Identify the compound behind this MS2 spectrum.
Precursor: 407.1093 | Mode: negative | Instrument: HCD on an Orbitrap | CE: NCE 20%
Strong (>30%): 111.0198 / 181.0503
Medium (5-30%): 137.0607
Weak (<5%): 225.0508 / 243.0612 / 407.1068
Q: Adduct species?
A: [M-H]-
Q: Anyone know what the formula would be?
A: C18H20N2O9
Q: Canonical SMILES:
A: COc1cc(O)cc(C)c1C(=O)OC1C(O)C(CO)OC1n1ccc(=O)[nH]c1=O
Q: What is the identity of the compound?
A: Kipukasin H
